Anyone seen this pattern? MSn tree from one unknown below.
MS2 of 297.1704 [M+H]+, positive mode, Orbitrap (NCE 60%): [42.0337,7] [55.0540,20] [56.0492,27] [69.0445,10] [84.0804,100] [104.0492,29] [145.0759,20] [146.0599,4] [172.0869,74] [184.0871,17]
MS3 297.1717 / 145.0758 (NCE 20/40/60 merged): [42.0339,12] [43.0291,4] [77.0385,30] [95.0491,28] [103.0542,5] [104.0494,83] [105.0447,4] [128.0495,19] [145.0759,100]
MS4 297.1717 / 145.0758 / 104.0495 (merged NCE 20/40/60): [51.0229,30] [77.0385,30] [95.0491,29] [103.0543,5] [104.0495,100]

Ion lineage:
C17H21N4O+, minus C8H12N2O gives C9H9N2+, minus C2H3N gives C7H6N+
Question: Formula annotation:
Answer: C17H20N4O
Question: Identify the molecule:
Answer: 1-{4-[(6-phenylpyrimidin-4-yl)amino]piperidin-1-yl}ethan-1-one
Question: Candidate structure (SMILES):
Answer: CC(=O)N1CCC(Nc2cc(-c3ccccc3)ncn2)CC1
